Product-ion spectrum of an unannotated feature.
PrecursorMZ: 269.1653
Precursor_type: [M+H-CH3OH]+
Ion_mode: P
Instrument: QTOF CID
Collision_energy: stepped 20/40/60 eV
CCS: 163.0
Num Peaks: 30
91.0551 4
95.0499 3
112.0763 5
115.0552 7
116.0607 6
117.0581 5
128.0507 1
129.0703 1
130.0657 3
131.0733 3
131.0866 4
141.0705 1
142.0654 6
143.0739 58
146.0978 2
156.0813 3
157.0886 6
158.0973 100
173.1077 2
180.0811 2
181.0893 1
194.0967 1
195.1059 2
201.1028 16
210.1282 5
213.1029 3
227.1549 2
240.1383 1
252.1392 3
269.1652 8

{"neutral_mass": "300.1838", "precursor_ion": "C17H21N2O+", "diagnostic_ions": "130.0657 = indolylmethyl (quinolinium)", "formula": "C18H24N2O2", "groups": "amide; methoxy; benzene ring; indole", "smiles": "c1(C)cccc2c(CCNC(=O)CC3(OC)CCC3)c[nH]c12"}
